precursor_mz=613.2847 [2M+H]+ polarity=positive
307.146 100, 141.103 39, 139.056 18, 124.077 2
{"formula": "C16H19FN2O3", "fragments": "307.146 C16H20FN2O3+; 141.103 C7H13N2O+; 139.056 C8H8FO+", "smiles": "COc1ccc(CC(=O)N2CCCC3C(=O)NCC32)cc1F", "name": "(4aR,7aS)-1-[2-(3-fluoro-4-methoxyphenyl)acetyl]-octahydro-1H-pyrrolo[3,4-b]pyridin-5-one", "instrument": "Bruker timsTOF Pro 2", "collision_energy": "stepped 20/40/60 eV", "ccs": "234.3"}
